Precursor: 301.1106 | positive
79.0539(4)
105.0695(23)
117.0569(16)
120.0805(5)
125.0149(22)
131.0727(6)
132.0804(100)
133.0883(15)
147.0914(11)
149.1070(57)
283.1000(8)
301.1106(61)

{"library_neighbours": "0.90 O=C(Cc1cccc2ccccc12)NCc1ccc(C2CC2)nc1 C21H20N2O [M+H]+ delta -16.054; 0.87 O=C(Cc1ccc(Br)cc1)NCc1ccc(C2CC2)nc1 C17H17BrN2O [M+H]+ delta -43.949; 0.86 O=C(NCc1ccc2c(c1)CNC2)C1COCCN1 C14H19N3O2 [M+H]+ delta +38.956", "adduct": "[M+H]+", "candidate_formulas": "C17H17ClN2O (+1.3 ppm), C8H13FN10S (+1.3 ppm), C16H17N2O2P (+1.9 ppm), C7H18ClFN8S (-4.8 ppm), C16H22Cl2O (-4.8 ppm); 21 CHNOPSFCl formulas within 5 ppm", "formula": "C17H17ClN2O", "precursor_ion": "C17H18ClN2O+", "smiles": "O=C(Cc1ccc(Cl)cc1)NCc1cncc(C2CC2)c1", "instrument": "Orbitrap ID-X", "collision_energy": "45% (normalized)"}
